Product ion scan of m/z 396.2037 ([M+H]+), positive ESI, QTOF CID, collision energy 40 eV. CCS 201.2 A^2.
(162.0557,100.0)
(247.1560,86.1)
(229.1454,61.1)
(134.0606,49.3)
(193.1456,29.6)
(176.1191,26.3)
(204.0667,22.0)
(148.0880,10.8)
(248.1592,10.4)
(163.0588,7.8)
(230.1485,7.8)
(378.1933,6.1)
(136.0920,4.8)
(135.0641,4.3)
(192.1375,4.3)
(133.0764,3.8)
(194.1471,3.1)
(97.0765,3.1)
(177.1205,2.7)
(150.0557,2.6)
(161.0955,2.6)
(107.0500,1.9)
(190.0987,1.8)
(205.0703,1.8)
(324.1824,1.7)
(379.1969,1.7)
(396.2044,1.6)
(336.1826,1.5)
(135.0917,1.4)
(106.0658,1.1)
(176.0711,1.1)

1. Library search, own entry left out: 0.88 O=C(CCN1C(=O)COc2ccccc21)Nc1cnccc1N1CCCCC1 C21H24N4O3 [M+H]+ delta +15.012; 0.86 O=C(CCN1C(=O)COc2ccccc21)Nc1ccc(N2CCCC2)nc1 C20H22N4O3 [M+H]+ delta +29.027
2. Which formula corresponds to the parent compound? C21H25N5O3
3. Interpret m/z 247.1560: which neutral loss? C8H7NO2
4. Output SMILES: CN1CCN(c2ccc(NC(=O)CCN3C(=O)COc4ccccc43)nc2)CC1
